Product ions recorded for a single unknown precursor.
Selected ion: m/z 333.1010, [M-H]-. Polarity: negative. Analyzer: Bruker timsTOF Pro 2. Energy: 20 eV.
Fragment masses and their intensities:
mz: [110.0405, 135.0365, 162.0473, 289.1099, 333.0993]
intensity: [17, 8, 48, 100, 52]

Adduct [M-H]- -> M = 333.1010 + 1.0073 = 334.1083 Da
Taking C15H15FN4O4 from the 80 candidates at 10 ppm (+1.6 ppm error, RDBE 10).
Breaking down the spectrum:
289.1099 C14H14FN4O2-, loss of carbon dioxide (CO2)
162.0473 C8H5FN3-, loss of C7H9NO4
Best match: 2-{4-[2-(4-fluorophenyl)-2H-1,2,3-triazole-4-carbonyl]morpholin-3-yl}acetic acid (C15H15FN4O4), SMILES O=C(O)CC1COCCN1C(=O)c1cnn(-c2ccc(F)cc2)n1
Because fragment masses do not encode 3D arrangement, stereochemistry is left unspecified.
